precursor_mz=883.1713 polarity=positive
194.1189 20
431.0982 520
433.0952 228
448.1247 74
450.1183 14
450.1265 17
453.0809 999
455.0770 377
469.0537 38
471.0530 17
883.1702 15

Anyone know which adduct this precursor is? [2M+Na]+. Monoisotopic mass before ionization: 430.0907. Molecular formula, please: C19H18ClF3N2O4. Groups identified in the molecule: amide; methoxy; benzene ring; pyridine; trifluoromethyl; aryl chloride. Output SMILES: COc1cc2c(cc1OC)CN(C(=O)Cn1cc(C(F)(F)F)cc(Cl)c1=O)CC2. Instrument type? Bruker timsTOF Pro 2. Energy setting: 20 eV. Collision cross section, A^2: 270.5.
